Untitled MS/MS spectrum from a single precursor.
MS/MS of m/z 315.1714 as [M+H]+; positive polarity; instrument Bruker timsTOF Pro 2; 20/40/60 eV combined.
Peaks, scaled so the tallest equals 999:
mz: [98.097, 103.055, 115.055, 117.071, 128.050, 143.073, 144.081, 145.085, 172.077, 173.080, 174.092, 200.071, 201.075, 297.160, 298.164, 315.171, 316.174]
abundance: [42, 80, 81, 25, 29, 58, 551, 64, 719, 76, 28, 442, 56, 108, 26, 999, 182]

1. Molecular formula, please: C18H22N2O3
2. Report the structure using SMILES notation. Cc1c(C(=O)N2CCCC(C)(O)C2)c2ccccc2n(C)c1=O
